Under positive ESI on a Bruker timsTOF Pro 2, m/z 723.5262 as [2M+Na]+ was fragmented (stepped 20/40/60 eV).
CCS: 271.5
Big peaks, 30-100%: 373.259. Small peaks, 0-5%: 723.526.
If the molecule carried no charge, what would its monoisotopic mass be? 350.2682
Predicted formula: C19H34N4O2
Rings/DBs: 5
